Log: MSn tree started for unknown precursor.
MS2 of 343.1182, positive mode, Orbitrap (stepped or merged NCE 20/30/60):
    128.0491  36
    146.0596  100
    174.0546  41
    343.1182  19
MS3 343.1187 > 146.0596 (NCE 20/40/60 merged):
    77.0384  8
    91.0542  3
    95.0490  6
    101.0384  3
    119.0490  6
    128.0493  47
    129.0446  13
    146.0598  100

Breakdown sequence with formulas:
C20H15N4O2+ -(C11H7N3O)-> C9H8NO+
Selected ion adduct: [M+H]+
Elemental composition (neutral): C20H14N4O2
Resolved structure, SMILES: CCc1nc2cc(-c3noc(-c4nccc5ccccc45)n3)ccc2o1
